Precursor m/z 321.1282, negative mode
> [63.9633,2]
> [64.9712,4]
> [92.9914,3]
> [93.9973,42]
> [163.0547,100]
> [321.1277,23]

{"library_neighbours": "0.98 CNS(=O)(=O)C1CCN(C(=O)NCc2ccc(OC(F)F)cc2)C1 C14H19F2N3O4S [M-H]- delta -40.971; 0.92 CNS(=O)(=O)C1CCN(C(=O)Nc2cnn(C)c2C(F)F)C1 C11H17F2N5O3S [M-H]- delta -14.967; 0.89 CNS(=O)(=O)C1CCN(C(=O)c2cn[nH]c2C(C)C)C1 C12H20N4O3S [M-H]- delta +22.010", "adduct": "[M-H]-", "neutral_mass": "322.1351", "formula": "C16H22N2O3S", "precursor_ion": "C16H21N2O3S-", "fragments": "163.0547 C5H11N2O2S-; 93.9973 CH4NO2S-; 64.9712 HO2S-", "rdbe": "7", "smiles": "C1Cc2ccc(CC(=O)N3CCC(S(=O)(=O)NC)C3)cc2C1", "name": "1-[2-(2,3-dihydro-1H-inden-5-yl)acetyl]-N-methylpyrrolidine-3-sulfonamide", "instrument": "Bruker timsTOF Pro 2", "collision_energy": "stepped 20/40/60 eV", "ccs": "180.6"}
